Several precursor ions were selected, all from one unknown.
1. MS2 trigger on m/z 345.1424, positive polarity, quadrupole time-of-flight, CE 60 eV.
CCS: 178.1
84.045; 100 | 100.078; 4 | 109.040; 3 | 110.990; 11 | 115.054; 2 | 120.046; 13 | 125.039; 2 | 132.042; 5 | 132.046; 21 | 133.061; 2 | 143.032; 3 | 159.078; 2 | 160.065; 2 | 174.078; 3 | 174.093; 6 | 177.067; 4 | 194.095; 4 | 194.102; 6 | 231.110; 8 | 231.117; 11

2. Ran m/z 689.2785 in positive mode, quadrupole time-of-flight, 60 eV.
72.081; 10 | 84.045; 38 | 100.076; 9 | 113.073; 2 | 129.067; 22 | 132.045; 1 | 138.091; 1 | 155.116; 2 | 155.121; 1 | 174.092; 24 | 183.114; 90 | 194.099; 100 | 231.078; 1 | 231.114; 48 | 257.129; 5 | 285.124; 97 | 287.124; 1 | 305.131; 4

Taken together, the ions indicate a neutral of 344.1351 from 345.1424 as [M+H]+; 344.1356 from 689.2785 as [2M+H]+.
formula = C16H19F3N2O3
fragments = from the [2M+H]+ precursor, 285.124 C16H17N2O3+, 129.067 C5H9N2O2+, 100.076 C5H10NO+, 84.045 C4H6NO+, 72.081 C4H10N+
smiles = CCC(CNC(=O)C1CCC(=O)N1)Oc1ccccc1C(F)(F)F
